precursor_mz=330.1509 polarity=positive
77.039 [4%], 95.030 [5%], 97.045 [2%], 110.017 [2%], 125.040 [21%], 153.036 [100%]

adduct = [M+H]+
formula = C19H20FNO3
precursor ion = C19H21FNO3+
fragments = 153.036 C8H6FO2+; 125.040 C7H6FO+; 95.030 C6H4F+
rdbe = 10
smiles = c1(OC)cc(C(=O)N2CCC(Oc3ccccc3)CC2)ccc1F
instrument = Bruker timsTOF Pro 2
collision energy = 40 eV
ccs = 181.1
